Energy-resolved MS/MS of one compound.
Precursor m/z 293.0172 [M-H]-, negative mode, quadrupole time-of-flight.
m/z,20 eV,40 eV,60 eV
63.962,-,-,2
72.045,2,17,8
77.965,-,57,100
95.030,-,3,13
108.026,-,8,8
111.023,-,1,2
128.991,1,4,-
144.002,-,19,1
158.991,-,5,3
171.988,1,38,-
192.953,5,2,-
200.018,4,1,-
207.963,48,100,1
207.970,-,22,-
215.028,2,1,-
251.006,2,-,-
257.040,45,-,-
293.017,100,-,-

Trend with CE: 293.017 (C10H11ClFN2O3S-) dominant early, 77.965 (NO2S-) dominant late.
{"fragments": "257.040 C10H10FN2O3S-, 171.988 C6H3FNO2S-, 95.030 C6H4F-, 77.965 NO2S-, 72.045 C3H6NO-", "formula": "C10H12ClFN2O3S", "smiles": "CNC(=O)CCNS(=O)(=O)c1ccc(F)cc1Cl", "name": "3-(2-chloro-4-fluorobenzenesulfonamido)-N-methylpropanamide"}
